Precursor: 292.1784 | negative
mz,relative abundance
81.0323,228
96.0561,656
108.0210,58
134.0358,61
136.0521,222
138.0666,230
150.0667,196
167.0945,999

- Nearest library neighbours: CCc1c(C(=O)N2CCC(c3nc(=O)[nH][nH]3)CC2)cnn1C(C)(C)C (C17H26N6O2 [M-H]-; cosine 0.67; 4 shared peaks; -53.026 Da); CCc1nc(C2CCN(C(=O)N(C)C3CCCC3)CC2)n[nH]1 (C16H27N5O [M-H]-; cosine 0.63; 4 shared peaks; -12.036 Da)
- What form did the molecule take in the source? [M-H]-
- Which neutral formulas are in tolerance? C14H23N5O2 (+1.7 ppm), C12H28N3O3P (-3.9 ppm), C13H27NO6 (+6.3 ppm), C11H27N5O2S (-9.8 ppm); 8 CHNOPSFCl formulas within 10 ppm
- So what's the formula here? C14H23N5O2
- Which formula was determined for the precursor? C14H22N5O2-
- Structural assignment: Cn1ccc(NC(=O)CCNC(=O)NC2CCCCC2)n1
- MS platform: Bruker timsTOF Pro 2
- CE: 40 eV
- CCS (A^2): 172.7
